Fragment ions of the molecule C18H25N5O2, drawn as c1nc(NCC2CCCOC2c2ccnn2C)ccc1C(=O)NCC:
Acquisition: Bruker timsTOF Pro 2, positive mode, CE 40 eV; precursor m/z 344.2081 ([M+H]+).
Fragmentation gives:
95.0606:6[C5H7N2+] 105.0448:5[C6H5N2+] 133.0402:95[C7H5N2O+] 135.0557:10[C7H7N2O+] 167.1184:65[C9H15N2O+] 178.0980:100[C9H12N3O+] 179.1055:17 299.1501:13[C16H19N4O2+]
Ion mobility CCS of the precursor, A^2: 179.3
